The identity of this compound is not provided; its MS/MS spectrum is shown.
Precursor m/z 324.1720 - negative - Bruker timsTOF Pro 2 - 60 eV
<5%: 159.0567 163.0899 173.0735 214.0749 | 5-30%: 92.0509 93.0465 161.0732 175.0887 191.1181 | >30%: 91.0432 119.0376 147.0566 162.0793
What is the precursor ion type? [M-H]-. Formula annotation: C19H23N3O2. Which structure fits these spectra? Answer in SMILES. CCN(CC)C(=O)c1ccc(NC(=O)CCc2ccncc2)cc1.
